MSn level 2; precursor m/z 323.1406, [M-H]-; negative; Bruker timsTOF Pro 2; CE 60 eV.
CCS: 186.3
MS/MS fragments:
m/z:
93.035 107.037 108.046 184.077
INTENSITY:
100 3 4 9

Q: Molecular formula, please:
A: C19H20N2O3
Q: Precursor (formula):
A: C19H19N2O3-
Q: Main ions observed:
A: 184.077 C12H10NO-; 108.046 C6H6NO-; 107.037 C6H5NO-; 93.035 C6H5O-
Q: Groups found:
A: amide, lactam, benzene ring
Q: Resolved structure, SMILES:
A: O=C(CCC1CCC(=O)N1)Nc1cccc(Oc2ccccc2)c1
